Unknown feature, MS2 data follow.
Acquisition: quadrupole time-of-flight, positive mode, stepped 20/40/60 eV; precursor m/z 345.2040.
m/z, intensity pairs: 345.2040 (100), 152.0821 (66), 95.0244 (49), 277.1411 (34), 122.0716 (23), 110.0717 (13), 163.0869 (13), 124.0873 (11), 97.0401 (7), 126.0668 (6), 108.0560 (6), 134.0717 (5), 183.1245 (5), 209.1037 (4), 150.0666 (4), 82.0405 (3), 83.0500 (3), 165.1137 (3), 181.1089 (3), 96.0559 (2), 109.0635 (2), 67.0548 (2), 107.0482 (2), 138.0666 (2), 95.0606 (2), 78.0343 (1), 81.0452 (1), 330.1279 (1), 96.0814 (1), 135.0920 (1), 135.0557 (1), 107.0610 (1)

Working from [M+H]+: M = 345.2040 - 1.0073 = 344.1967 Da.
Only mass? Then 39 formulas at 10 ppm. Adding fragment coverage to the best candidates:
C17H24N6O2 +1.9 ppm, 100%
C15H29N4O3P -2.9 ppm, 100%
C12H25ClN10 +4.4 ppm, 98%
C12H22F2N10 -8.6 ppm, 97%
C15H23F3N6 +9.0 ppm, 97%
Both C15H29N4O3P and C17H24N6O2 rationalize the MS/MS pattern to the same extent, and the correct formula is C17H24N6O2 (+1.9 ppm, RDBE 9).
Sub-formulas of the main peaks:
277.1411 C12H17N6O2+, loss of C5H8
152.0821 C7H10N3O+, loss of C10H15N3O
122.0716 C6H8N3+, loss of C11H17N3O2
110.0717 C5H8N3+, loss of C12H17N3O2
95.0244 C4H3N2O+, loss of C13H22N4O
Result: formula C17H24N6O2, SMILES C1COC(CN(C)C(=O)c2ccnn2CC2CCC2)C1c1ncn[nH]1
